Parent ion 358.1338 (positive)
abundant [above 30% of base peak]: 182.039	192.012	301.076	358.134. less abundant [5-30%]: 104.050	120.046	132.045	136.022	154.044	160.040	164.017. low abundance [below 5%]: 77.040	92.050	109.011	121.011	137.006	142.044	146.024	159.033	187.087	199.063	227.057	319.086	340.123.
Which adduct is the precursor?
[M+H]+
Give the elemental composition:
C17H19N5O2S
Looking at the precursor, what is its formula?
C17H20N5O2S+
Assign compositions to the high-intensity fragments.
301.076 C14H13N4O2S+; 192.012 C9H6NO2S+; 182.039 C7H8N3OS+
What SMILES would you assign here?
O=C(CSc1nncn1C1CC1)Nc1cccc(C(=O)NC2CC2)c1
Instrument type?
Bruker timsTOF Pro 2
Energy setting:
stepped 20/40/60 eV
Collision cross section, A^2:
182.5
